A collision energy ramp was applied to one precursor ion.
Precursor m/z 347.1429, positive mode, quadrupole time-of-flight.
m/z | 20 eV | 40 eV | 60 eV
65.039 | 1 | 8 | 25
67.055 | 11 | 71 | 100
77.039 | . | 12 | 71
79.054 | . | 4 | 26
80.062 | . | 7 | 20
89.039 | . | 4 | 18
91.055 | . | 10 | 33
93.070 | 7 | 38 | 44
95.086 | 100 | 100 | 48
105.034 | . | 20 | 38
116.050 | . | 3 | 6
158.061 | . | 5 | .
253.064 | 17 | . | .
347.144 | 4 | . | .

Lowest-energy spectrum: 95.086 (C7H11+) on top. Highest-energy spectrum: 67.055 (C5H7+) on top.
Precursor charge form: [M+H]+
Formula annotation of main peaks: 253.064 C11H13N2O3S+; 95.086 C7H11+; 93.070 C7H9+; 91.055 C7H7+; 89.039 C7H5+; 80.062 C6H8+; 79.054 C6H7+; 77.039 C6H5+
Formula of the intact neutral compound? C18H22N2O3S
Enter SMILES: Cc1nc(S(=O)(=O)N(C)C(C2CC2)C2CC2)c(-c2ccccc2)o1
